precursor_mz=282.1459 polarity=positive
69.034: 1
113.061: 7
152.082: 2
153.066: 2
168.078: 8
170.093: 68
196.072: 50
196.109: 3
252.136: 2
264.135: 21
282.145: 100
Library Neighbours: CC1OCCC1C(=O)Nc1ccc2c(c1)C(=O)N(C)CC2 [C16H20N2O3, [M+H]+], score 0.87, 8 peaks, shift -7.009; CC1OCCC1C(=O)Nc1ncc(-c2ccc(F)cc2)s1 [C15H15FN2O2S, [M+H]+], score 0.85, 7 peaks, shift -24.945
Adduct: [M+H]+
Neutral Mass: 281.1376
Candidate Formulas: C10H20FN3O5 (-0.3 ppm), C11H24NO5P (-2.1 ppm), C13H19N3O4 (+3.8 ppm), C8H20ClN7O2 (+6.8 ppm), C13H20ClN5 (-7.5 ppm); 16 CHNOPSFCl formulas within 10 ppm
Formula: C13H19N3O4
Precursor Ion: C13H20N3O4+
Fragments: 264.135 C13H18N3O3+, 196.072 C8H10N3O3+, 170.093 C7H12N3O2+
Name: 5-[1-(2-methyloxolane-3-carbonyl)piperidin-4-yl]-2,3-dihydro-1,3,4-oxadiazol-2-one
Smiles: c1(=O)[nH]nc(C2CCN(C(=O)C3CCOC3C)CC2)o1
Instrument: Bruker timsTOF Pro 2
Collision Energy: 20 eV
